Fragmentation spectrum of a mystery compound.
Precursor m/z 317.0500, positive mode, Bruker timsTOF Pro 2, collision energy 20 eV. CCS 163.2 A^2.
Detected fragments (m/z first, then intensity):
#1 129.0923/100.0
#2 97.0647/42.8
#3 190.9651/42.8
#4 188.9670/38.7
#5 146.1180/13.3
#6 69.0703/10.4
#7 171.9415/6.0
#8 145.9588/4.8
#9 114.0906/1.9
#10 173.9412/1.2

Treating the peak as [M+H]+ leaves a neutral of 317.0500 - 1.0073 = 316.0427 Da.
Allowing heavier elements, C12H17BrN2O3 fits at +1.5 ppm (RDBE 5).
The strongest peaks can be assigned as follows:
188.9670 C5H6BrN2O+, loss of C7H12O2
171.9415 C5H3BrNO+, loss of C7H15NO2
146.1180 C7H16NO2+, loss of C5H2BrNO
129.0923 C7H13O2+, loss of C5H5BrN2O
97.0647 C6H9O+, loss of C6H9BrN2O2
69.0703 C5H9+, loss of C7H9BrN2O3
Formula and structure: C12H17BrN2O3; C(CC(C)(C)NC(=O)c1cc(Br)c[nH]1)C(=O)OC
